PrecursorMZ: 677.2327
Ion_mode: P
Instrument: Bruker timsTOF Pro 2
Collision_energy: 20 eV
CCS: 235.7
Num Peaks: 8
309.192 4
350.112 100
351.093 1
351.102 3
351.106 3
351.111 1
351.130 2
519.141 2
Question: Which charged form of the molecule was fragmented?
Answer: [2M+Na]+
Question: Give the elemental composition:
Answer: C17H17N3O4
Question: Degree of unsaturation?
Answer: 11
